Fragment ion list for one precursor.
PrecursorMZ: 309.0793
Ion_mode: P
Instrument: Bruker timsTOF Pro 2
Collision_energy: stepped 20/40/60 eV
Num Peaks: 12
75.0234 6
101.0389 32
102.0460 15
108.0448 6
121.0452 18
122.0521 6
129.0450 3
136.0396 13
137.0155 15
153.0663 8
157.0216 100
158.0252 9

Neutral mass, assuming [M+H]+: 309.0793 - 1.0073 = 308.0720 Da.
The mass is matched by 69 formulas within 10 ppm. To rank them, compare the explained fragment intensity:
C13H10F2N4O3 -0.2 ppm, 100%
C9H9FN10S +1.2 ppm, 100%
C15H14ClFN2O2 -2.5 ppm, 100%
C16H9FN4O2 +3.5 ppm, 100%
The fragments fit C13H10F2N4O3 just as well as C15H14ClFN2O2, but the true formula is C15H14ClFN2O2 (-2.5 ppm, RDBE 9).
Given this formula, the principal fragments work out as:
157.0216 C8H7ClF+, loss of C7H8N2O2
153.0663 C7H9N2O2+, loss of C8H6ClF
137.0155 C8H6Cl+, loss of C7H9FN2O2
136.0396 C7H6NO2+, loss of C8H9ClFN
129.0450 C8H5N2+, loss of C7H10ClFO2
121.0452 C8H6F+, loss of C7H9ClN2O2
108.0448 C6H6NO+, loss of C9H9ClFNO
101.0389 C8H5+, loss of C7H10ClFN2O2
75.0234 C6H3+, loss of C9H12ClFN2O2
Fragment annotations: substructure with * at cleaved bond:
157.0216 *C(C)c1ccc(F)cc1Cl
153.0663 *NC(=O)c1conc1C1CC1
137.0155 *c1ccc(C(*)C)c(Cl)c1
136.0396 *C(=O)c1conc1C1CC1
Final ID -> CC(NC(=O)c1conc1C1CC1)c1ccc(F)cc1Cl | C15H14ClFN2O2
